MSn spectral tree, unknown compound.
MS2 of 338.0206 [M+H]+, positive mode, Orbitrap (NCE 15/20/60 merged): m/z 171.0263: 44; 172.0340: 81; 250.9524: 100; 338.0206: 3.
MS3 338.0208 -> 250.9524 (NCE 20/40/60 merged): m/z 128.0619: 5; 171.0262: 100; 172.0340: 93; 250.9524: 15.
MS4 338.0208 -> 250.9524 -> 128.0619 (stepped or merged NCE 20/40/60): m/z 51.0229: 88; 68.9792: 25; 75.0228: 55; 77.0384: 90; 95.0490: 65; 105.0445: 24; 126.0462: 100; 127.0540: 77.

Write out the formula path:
C15H17BrNOS+ -(C4H9NO)-> C11H8BrS+
1. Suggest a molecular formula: C15H16BrNOS
2. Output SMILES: Brc1cc(-c2ccccc2)c(CN2CCOCC2)s1
